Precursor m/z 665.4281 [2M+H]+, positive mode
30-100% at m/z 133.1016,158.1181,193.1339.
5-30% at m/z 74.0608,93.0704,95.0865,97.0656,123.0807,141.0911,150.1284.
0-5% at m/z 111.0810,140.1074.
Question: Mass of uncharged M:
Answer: 332.2100
Question: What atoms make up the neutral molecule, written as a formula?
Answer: C19H28N2O3
Question: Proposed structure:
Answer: Cc1cccc(C)c1CCNC(=O)NC1CCOC2(CCOC2)C1
Question: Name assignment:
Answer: 1-[2-(2,6-dimethylphenyl)ethyl]-3-{2,6-dioxaspiro[4.5]decan-9-yl}urea
Question: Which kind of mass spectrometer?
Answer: Bruker timsTOF Pro 2
Question: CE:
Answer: 60 eV
Question: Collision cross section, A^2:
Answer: 246.1
